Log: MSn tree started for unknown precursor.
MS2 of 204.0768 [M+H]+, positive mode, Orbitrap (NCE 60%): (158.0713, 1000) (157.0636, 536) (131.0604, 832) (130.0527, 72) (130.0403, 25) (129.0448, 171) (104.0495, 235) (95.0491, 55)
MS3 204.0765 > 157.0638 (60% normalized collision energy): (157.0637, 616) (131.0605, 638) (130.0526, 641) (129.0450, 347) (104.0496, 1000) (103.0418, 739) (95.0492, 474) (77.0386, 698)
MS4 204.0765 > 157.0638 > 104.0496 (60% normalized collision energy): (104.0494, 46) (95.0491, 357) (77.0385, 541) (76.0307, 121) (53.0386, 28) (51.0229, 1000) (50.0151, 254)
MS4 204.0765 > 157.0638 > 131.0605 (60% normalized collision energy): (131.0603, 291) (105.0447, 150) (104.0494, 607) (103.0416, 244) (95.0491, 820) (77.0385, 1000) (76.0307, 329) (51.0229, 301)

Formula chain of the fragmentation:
C10H10N3O2+ -(CH3O2)-> C9H7N3+ -(CN)-> C8H7N2+
1. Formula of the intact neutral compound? C10H9N3O2
2. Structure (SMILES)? O=C(O)CNc1ncnc2ccccc12
